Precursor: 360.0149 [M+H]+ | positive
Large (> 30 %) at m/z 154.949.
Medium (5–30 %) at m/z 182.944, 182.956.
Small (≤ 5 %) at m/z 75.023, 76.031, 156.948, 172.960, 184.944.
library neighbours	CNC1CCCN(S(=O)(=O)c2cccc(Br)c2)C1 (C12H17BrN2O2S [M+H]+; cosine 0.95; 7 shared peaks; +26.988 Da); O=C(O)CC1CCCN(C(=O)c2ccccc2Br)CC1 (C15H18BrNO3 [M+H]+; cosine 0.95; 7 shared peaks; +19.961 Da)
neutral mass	359.0070
formula	C16H11BrFN3O
fragments	182.944 C7H4BrO+, 154.949 C6H4Br+
smiles	O=C(Nc1cnn(-c2ccccc2F)c1)c1cccc(Br)c1
instrument	Bruker timsTOF Pro 2
collision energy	60 eV
ccs	179.9
